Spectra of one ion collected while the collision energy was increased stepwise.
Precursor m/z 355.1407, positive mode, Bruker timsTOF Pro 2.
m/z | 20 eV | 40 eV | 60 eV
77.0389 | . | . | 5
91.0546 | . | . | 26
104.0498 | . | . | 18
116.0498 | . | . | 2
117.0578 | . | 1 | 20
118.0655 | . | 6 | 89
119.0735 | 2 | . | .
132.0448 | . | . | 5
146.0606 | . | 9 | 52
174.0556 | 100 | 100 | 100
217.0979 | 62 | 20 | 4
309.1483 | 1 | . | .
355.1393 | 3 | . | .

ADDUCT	[M+H]+
FRAGMENTS	217.0979 C12H13N2O2+, 174.0556 C10H8NO2+, 146.0606 C9H8NO+, 118.0655 C8H8N+, 117.0578 C8H7N+, 104.0498 C7H6N+, 91.0546 C7H7+
FORMULA	C18H18N4O4
SMILES	O=C1CCc2cc(C(=O)NCCNc3ccccc3[N+](=O)[O-])ccc2N1
